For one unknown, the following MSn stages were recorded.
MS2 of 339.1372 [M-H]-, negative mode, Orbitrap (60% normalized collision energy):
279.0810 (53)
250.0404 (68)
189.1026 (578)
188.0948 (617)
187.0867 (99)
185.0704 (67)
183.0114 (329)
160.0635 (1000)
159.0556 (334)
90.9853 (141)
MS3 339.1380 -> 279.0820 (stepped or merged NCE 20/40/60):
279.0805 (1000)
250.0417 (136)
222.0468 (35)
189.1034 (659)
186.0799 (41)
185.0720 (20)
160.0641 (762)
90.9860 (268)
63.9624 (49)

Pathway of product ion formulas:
C16H23N2O4S- -(C3H8O)-> C13H15N2O3S-
- So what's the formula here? C16H24N2O4S
- What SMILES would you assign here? CCN1C(=O)CCc2cc(NS(=O)(=O)CCOC(C)C)ccc21
